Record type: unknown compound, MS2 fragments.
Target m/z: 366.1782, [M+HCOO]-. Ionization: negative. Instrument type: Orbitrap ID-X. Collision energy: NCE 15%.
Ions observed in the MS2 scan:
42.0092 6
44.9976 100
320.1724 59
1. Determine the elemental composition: C15H23N5O3
2. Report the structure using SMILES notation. CCCCn1nnnc1NCc1ccc(OC)c(OC)c1OC
